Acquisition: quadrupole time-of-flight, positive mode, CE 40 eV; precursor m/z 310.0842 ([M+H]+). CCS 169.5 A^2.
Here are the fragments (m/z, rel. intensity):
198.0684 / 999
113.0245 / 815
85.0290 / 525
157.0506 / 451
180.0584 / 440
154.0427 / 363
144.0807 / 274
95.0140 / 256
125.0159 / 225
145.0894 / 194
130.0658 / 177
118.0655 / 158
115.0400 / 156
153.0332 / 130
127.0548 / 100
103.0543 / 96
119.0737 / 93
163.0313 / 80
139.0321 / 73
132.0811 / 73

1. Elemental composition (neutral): C15H16ClNO4
2. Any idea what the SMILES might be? C1COC(c2ccccc2Cl)CN1C(=O)C1CC1C(=O)O
